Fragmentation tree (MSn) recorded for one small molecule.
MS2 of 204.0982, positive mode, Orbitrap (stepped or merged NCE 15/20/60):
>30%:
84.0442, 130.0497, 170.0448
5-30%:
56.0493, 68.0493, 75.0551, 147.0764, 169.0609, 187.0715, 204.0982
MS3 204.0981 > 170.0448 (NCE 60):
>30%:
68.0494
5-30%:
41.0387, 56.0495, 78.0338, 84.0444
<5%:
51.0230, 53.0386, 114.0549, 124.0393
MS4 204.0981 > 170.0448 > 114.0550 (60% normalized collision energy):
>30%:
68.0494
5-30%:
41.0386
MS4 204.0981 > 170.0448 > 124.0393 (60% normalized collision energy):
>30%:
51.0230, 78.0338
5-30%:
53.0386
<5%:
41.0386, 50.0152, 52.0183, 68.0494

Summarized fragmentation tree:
C7H14N3O4+ -(H6N2)-> C7H8NO4+ -(C2O2)-> C5H8NO2+
C7H14N3O4+ -(H6N2)-> C7H8NO4+ -(CH2O2)-> C6H6NO2+
1. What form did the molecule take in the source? [M+H]+
2. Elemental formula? C7H13N3O4
3. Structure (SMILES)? NCC(=O)NC(CCC(N)=O)C(=O)O
4. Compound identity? Glycyl-l-glutamine
